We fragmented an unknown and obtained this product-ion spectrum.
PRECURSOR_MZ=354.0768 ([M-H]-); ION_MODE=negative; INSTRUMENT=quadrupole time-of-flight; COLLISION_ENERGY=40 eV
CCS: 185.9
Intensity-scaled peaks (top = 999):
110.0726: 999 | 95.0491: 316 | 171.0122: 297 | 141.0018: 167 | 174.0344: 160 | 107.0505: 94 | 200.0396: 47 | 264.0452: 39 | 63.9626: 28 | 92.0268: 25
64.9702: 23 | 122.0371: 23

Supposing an [M-H]- ion, M works out to 354.0768 + 1.0073 = 355.0841 Da.
Accurate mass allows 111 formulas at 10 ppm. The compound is C14H17N3O6S (+0.8 ppm, 8 rings plus double bonds).
Observed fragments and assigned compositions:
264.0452 C11H10N3O3S-, loss of C3H6O3
200.0396 C8H10NO3S-, loss of C6H6N2O3
174.0344 C5H8N3O2S-, loss of C9H8O4
171.0122 C7H7O3S-, loss of C7H9N3O3
110.0726 C5H8N3-, loss of C9H8O6S
107.0505 C7H7O-, loss of C7H9N3O5S
Suggested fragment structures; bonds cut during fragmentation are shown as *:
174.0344 *S(=O)(=O)N(C)c1ccn(C)n1
110.0726 *N(C)c1ccn(C)n1
What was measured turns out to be COc1cc(S(=O)(=O)N(C)c2ccn(C)n2)cc(C(=O)O)c1OC, i.e. C14H17N3O6S.
